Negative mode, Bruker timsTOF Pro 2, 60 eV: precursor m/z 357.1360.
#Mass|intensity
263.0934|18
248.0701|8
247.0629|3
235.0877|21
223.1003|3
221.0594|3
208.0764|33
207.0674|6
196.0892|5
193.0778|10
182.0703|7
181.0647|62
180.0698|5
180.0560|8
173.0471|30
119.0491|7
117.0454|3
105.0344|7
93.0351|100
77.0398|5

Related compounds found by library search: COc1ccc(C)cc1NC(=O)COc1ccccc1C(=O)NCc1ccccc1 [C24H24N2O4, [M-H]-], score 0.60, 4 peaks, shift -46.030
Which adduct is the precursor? [M-H]-
Candidate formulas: C21H18N4O2 (+0.8 ppm), C15H24Cl2N6 (-1.9 ppm), C20H22O6 (+4.6 ppm); 79 CHNOPSFCl formulas within 10 ppm
Based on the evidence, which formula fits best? C21H18N4O2
Exercise: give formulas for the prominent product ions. 263.0934 C15H11N4O-; 208.0764 C14H10NO-; 181.0647 C13H9O-; 173.0471 C8H5N4O-; 119.0491 C8H7O-; 105.0344 C7H5O-; 93.0351 C6H5O-; 77.0398 C6H5-
Functional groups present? amide, benzene ring, pyridine, pyrazole
Inferred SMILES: Cc1n[nH]c2ncc(NC(=O)C(Oc3ccccc3)c3ccccc3)cc12
